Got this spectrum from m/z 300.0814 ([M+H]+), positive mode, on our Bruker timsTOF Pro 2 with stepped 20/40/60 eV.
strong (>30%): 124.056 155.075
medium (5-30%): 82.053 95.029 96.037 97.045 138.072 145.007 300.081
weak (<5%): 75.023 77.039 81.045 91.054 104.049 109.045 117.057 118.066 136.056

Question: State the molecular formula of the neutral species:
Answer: C12H14FN3O3S
Question: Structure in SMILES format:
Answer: Cn1cc(S(=O)(=O)N(CCO)c2cccc(F)c2)cn1
